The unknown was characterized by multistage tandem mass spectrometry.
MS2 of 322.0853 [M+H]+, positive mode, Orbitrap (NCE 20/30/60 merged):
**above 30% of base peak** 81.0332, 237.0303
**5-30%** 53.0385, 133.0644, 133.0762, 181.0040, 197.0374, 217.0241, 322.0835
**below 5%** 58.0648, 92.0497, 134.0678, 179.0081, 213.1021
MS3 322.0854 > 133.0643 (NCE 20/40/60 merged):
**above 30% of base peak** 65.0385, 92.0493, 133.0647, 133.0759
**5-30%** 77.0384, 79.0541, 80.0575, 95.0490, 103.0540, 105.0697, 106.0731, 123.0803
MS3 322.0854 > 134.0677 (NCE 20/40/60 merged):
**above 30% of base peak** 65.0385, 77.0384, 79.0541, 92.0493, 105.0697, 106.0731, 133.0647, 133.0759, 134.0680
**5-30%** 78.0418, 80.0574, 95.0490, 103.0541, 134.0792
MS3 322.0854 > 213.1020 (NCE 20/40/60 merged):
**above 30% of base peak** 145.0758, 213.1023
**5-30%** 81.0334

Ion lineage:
C14H16N3O4S+ -(CH3NO3S)-> C13H13N2O+
Question: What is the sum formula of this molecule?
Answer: C14H15N3O4S
Question: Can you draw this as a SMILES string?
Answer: c1coc(CNC(=O)CN2c3ccccc3N(C)S2(=O)=O)c1
